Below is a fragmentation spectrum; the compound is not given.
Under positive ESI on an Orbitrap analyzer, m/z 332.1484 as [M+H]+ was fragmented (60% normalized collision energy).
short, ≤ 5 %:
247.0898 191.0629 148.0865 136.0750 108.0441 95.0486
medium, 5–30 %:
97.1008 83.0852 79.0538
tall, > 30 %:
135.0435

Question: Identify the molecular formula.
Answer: C18H21NO5
Question: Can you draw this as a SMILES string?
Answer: CC12CCC(C(=O)NCc3ccc4c(c3)OCO4)(OC1=O)C2(C)C
